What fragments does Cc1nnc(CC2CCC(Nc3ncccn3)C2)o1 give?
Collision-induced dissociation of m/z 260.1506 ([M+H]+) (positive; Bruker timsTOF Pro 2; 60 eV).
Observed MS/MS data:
|| ProductMz || rel_int || annotation ||
|| 96.056 || 999 || C4H6N3+ ||
|| 79.030 || 606 || C4H3N2+ ||
|| 79.055 || 174 || C6H7+ ||
|| 81.070 || 158 || C6H9+ ||
|| 99.056 || 135 || C4H7N2O+ ||
|| 77.039 || 57 || C6H5+ ||
|| 67.055 || 35 || C5H7+ ||
|| 95.061 || 34 || C5H7N2+ ||
|| 134.060 || 29 || C8H8NO+ ||
